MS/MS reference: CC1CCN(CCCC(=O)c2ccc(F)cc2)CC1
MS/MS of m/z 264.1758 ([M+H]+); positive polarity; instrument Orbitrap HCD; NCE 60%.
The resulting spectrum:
LARGE | 123.024
MEDIUM | 165.071
SMALL | 113.039
